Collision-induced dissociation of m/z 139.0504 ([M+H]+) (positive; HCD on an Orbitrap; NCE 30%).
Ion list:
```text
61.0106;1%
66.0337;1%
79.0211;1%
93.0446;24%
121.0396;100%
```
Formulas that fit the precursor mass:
C6H6N2O2 (+1.4 ppm)
Formula:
C6H6N2O2
Which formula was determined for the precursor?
C6H7N2O2+
Determine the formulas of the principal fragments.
121.0396 C6H5N2O+, 93.0446 C5H5N2+
Functional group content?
carboxylic acid; imidazole
Best-matching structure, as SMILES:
O=C(O)C=Cc1cnc[nH]1
Structure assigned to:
urocanic acid
Which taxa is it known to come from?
Homo sapiens
